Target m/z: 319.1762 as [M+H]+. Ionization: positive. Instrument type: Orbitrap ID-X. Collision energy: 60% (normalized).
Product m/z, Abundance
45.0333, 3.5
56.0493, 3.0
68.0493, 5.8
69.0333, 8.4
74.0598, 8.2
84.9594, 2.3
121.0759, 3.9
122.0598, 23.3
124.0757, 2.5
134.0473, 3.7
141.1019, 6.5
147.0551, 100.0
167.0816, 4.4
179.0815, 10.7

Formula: C16H22N4O3
Smiles: COCCc1ccnc(NC(=O)N2CC(NC(=O)C3CC3)C2)c1
